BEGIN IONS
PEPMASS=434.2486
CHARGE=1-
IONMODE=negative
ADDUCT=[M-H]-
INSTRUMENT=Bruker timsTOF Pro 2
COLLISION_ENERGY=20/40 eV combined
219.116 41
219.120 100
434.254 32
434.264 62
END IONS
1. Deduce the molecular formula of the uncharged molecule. C23H37N3O3S
2. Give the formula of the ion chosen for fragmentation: C23H36N3O3S-
3. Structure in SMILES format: CC(C)(C)S(=O)(=O)N1CCC(NC(=O)NCC2(c3ccccc3)CCCCC2)CC1
